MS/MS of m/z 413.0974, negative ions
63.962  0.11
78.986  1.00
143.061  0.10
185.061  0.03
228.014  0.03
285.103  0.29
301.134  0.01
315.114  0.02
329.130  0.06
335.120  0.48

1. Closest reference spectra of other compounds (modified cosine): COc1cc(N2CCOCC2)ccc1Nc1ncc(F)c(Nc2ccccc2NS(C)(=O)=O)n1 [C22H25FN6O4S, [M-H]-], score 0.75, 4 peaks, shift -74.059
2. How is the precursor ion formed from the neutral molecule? [M-H]-
3. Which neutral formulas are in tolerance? C21H19FN2O4S (-0.7 ppm), C22H20F2N2S2 (+2.6 ppm), C14H16F2N8O3S (+3.0 ppm), C12H18F4N8S2 (+3.6 ppm), C13H18ClF3N6O4 (+4.0 ppm); 117 CHNOPSFCl formulas within 5 ppm
4. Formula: C21H19FN2O4S
5. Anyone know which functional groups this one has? amide; aniline nitrogen; sulfonamide; benzene ring; aryl fluoride
6. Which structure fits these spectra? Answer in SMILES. CS(=O)(=O)N(CC(=O)Nc1ccc(Oc2ccccc2)cc1)c1ccccc1F
7. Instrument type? Orbitrap ID-X
8. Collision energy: NCE 20
